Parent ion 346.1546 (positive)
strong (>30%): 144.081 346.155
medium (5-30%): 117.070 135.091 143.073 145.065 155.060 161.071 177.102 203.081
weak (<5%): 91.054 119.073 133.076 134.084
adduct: [M+H]+
neutral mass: 345.1477
candidate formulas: C13H29ClFN3S2 (-0.6 ppm), C21H19N3O2 (-1.2 ppm), C10H24FN5O5S (-2.6 ppm), C9H22F2N7O3P (-4.8 ppm); 30 CHNOPSFCl formulas within 5 ppm
formula: C21H19N3O2
smiles: CC(=O)N1CCc2cc(NC(=O)Nc3cccc4ccccc34)ccc21
name: 1-(1-acetyl-2,3-dihydroindol-5-yl)-3-naphthalen-1-ylurea
instrument: Orbitrap ID-X
collision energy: NCE 20/30/60 merged
